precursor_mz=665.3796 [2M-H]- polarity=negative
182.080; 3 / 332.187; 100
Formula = C19H27NO4
Rdbe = 7
Instrument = Bruker timsTOF Pro 2
Collision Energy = 20 eV
Ccs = 270.7
